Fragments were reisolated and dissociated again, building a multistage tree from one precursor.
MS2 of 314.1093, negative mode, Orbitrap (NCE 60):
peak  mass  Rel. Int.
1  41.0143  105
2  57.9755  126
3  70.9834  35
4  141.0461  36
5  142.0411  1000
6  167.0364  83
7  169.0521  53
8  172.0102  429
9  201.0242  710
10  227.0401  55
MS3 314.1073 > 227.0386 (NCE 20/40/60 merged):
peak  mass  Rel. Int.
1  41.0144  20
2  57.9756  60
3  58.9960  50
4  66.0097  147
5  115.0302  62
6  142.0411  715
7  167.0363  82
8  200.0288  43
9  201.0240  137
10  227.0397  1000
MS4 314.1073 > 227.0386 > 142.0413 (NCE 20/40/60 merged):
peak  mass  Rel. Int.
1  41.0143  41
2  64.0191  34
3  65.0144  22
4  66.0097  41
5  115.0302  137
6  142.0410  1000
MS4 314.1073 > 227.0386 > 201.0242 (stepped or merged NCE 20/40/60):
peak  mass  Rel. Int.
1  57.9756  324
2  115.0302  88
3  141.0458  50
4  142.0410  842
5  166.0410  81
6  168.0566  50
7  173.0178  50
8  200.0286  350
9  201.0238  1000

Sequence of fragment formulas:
C15H16N5OS- -(C4H9NO)-> C11H7N4S- -(C2H2)-> C9H5N4S-
PRECURSOR_TYPE:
[M-H]-
What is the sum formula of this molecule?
C15H17N5OS
Inferred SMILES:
c1ccc2c(c1)[nH]c1nc(SCCN3CCOCC3)nnc12
